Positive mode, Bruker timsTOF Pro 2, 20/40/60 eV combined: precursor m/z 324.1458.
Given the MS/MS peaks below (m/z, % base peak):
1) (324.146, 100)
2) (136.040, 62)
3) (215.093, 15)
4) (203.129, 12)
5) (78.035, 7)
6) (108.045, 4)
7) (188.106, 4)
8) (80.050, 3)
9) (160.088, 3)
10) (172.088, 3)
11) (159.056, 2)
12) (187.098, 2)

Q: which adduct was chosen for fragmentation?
[M+H]+
Formula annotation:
C17H17N5O2
Write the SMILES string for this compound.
COc1ncccc1C(=O)Nc1cccc(-c2nnc(C)n2C)c1
